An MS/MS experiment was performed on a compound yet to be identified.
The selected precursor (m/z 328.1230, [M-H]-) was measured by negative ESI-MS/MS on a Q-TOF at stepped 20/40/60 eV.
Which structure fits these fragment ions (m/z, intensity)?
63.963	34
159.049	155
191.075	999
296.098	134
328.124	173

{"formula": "C15H23NO5S", "smiles": "COC(CS(=O)(=O)Nc1c(O)cccc1CO)C1CCCC1"}
